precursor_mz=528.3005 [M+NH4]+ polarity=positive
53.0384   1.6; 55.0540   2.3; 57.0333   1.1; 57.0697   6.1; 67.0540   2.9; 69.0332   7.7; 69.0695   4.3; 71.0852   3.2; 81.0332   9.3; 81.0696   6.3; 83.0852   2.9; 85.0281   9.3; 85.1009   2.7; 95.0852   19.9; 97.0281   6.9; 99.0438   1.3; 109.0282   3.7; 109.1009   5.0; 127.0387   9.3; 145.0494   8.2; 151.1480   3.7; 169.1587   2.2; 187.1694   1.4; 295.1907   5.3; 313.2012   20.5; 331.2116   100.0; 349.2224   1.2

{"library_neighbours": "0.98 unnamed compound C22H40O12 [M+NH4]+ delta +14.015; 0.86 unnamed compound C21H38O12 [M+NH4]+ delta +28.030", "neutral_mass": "510.2676", "formula": "C23H42O12", "class": "Lipids and lipid-like molecules / Saccharolipids", "smiles": "CC(C)CCCCCCCC(=O)OCC1OC(OC2OC(CO)C(O)C(O)C2O)C(O)C(O)C1O", "instrument": "Orbitrap ID-X", "collision_energy": "merged NCE 15/20/60"}
